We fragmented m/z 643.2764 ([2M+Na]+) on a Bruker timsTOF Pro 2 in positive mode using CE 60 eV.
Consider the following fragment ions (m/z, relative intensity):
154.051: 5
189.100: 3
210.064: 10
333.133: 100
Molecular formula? C17H18N4O2
Can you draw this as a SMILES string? c1ccc2[nH]nc(C(=O)N3CCOCC3c3cccn3C)c2c1
Assigned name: 3-[3-(1-methyl-1H-pyrrol-2-yl)morpholine-4-carbonyl]-1H-indazole
